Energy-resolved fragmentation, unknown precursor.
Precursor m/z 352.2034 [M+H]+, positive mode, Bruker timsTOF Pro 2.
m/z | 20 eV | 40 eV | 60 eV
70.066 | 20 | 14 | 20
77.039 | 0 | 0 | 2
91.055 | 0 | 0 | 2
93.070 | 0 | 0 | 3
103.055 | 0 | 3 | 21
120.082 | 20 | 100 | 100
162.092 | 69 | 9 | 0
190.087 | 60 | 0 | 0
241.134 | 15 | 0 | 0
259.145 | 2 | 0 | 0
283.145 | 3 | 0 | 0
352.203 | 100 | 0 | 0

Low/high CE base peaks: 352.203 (C21H26N3O2+) / 120.082 (C8H10N+).
FRAGMENTS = 241.134 C15H17N2O+, 190.087 C11H12NO2+, 162.092 C10H12NO+, 120.082 C8H10N+, 103.055 C8H7+, 70.066 C4H8N+
FORMULA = C21H25N3O2
SMILES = O=C(CC1CCCN1)NC(Cc1ccccc1)C(=O)Nc1ccccc1
NAME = N,3-diphenyl-2-[2-(pyrrolidin-2-yl)acetamido]propanamide
